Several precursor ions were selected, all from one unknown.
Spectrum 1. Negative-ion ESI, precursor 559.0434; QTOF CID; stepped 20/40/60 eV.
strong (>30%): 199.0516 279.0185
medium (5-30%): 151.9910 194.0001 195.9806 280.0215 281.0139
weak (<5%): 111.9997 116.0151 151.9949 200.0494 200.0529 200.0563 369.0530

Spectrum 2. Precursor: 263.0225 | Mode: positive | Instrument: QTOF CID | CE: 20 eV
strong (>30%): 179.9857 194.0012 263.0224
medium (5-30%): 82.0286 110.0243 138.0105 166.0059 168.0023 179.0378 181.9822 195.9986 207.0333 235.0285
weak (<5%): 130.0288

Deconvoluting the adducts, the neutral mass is 280.0253 from 559.0434 as [2M-H]-, 280.0258 from 263.0225 as [M+H-H2O]+.
{"formula": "C12H9ClN2O4", "fragments": "from the [M+H-H2O]+ precursor, 235.0285 C11H8ClN2O2+, 207.0333 C10H8ClN2O+, 179.9857 C8H3ClNO2+, 166.0059 C8H5ClNO+, 110.0243 C5H4NO2+", "smiles": "Cc1cc(C(=O)Nc2ccc(Cl)c(C(=O)O)c2)on1"}
